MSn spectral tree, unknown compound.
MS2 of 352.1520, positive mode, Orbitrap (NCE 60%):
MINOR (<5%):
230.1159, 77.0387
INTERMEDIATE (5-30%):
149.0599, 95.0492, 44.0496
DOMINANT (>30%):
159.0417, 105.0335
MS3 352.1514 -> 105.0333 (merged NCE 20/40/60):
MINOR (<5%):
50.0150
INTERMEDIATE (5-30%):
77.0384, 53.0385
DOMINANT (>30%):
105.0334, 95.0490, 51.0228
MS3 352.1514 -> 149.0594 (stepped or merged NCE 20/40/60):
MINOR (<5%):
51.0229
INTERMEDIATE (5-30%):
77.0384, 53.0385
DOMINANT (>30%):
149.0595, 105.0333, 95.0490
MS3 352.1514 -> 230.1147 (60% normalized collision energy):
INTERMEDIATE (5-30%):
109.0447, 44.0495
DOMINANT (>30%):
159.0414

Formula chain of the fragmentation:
C19H21F3NO2+ -(C12H16F3NO)-> C7H5O+
C19H21F3NO2+ -(C10H12F3N)-> C9H9O2+
C19H21F3NO2+ -(C7H6O2)-> C12H15F3N+
Determine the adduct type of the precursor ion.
[M+H]+
MolecularFormula:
C19H20F3NO2
What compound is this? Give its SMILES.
N(CCOC(=O)c1ccccc1)C(C)Cc1cccc(C(F)(F)F)c1
Best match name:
benfluorex
